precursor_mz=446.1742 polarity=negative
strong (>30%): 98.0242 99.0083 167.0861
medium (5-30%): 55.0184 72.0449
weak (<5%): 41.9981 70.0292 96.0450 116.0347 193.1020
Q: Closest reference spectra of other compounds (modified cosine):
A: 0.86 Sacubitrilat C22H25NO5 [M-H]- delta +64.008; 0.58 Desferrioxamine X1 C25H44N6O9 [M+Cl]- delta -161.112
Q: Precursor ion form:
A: [M+Cl]-
Q: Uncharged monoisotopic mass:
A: 411.2046
Q: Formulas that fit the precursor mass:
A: C15H31FN5O5P (+0.3 ppm), C20H25F4N5 (+0.5 ppm), C24H29NO5 (+0.5 ppm), C22H34FNOS2 (-4.3 ppm); 34 CHNOPSFCl formulas within 5 ppm
Q: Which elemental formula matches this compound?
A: C24H29NO5
Q: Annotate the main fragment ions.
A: 167.0861 C13H11-; 99.0083 C4H3O3-; 98.0242 C4H4NO2-; 72.0449 C3H6NO-; 70.0292 C3H4NO-; 55.0184 C3H3O-; 41.9981 CNO-
Q: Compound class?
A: Benzenoids > Benzene and substituted derivatives > Biphenyls and derivatives
Q: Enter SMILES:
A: CCOC(=O)C(C)CC(Cc1ccc(-c2ccccc2)cc1)NC(=O)CCC(=O)O
Q: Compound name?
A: Sacubitril
Q: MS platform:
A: Orbitrap ID-X
Q: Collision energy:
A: NCE 60%
